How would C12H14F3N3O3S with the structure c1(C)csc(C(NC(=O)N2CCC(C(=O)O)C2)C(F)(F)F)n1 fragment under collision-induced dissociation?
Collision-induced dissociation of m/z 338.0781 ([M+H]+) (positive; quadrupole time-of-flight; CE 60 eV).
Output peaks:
{"data": [[203.0094, 59], [180.0096, 999], [160.0032, 103], [136.0376, 577], [130.0126, 206], [98.0609, 101], [72.0035, 140], [70.9957, 85]]}
Collision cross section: 166.6
